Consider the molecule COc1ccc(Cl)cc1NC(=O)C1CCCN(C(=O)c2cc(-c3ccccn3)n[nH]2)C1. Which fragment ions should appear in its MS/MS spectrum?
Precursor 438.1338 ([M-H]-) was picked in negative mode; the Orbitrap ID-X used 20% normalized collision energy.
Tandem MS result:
[438.1339 = 1.00 = C22H21ClN5O3-; 142.0057 = 0.35; 187.0616 = 0.12 = C9H7N4O-; 281.1036 = 0.11 = C15H13N4O2-; 206.0370 = 0.08 = C11H9ClNO-; 236.0478 = 0.04 = C12H11ClNO2-; 201.0774 = 0.04 = C10H9N4O-; 224.0475 = 0.03 = C11H11ClNO2-; 250.0628 = 0.02 = C14H8N3O2-]
